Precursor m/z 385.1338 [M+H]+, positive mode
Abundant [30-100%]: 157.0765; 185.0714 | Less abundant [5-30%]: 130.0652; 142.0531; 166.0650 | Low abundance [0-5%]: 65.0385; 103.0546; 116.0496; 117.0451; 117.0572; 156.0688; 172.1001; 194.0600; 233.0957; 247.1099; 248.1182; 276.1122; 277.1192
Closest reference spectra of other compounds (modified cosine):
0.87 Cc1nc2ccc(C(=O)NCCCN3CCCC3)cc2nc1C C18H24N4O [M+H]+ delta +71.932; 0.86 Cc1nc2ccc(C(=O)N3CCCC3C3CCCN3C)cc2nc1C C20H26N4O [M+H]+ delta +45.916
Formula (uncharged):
C19H20N4O3S
Which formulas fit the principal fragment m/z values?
276.1122 C17H14N3O+, 248.1182 C16H14N3+, 185.0714 C11H9N2O+, 157.0765 C10H9N2+
What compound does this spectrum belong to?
N-[4-(dimethylsulfamoyl)phenyl]-2,3-dimethylquinoxaline-6-carboxamide
Any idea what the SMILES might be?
Cc1nc2ccc(C(=O)Nc3ccc(S(=O)(=O)N(C)C)cc3)cc2nc1C
Instrument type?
Bruker timsTOF Pro 2
CE:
60 eV
CCS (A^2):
184.1
